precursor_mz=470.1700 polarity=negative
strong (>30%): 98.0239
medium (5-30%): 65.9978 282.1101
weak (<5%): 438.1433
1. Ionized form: [M-H]-
2. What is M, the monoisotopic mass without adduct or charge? 471.1770
3. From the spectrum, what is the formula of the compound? C25H24F3N3O3
4. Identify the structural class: Phenylquinolines
5. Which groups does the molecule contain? ester; ketone; methoxy; aniline nitrogen; benzene ring; pyridine; trifluoromethyl
6. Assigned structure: COC(=O)C1=C(N)N(c2cccc(C(F)(F)F)c2)C2=C(C(=O)CC(C)(C)C2)C1c1cccnc1
7. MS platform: Orbitrap ID-X
8. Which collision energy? NCE 20
